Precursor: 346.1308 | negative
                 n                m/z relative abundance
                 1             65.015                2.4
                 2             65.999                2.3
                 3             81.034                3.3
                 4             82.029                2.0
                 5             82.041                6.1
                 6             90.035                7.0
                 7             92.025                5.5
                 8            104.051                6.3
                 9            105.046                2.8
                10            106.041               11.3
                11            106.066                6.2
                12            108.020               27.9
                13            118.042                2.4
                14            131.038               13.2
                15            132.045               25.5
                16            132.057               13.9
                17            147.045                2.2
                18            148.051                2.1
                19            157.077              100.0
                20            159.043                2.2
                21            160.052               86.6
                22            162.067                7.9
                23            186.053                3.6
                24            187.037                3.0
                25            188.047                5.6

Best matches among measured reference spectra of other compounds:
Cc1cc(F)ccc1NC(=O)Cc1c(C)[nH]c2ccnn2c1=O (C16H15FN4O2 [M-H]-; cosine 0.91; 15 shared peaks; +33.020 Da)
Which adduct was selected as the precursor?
[M-H]-
Formula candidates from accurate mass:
C19H17N5O2 (-0.4 ppm), C12H27Cl2N3O4 (+0.6 ppm), C13H28Cl2FN3S (+4.5 ppm), C13H22ClN5O4 (+5.9 ppm), C13H19F2N5O4 (-7.0 ppm); 60 CHNOPSFCl formulas within 10 ppm
From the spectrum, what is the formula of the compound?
C19H17N5O2
Assign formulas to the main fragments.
188.047 C9H6N3O2-, 187.037 C9H5N3O2-, 162.067 C8H8N3O-, 160.052 C8H6N3O-, 157.077 C10H9N2-, 132.057 C7H6N3-, 106.041 C5H4N3-
Structural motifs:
amide, benzene ring, pyridine, pyrazole, pyrimidine
Putative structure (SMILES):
Cc1[nH]c2ccnn2c(=O)c1CC(=O)Nc1ccc(C)c2ncccc12
Instrument:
Bruker timsTOF Pro 2
Which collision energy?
60 eV
CCS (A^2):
182.7
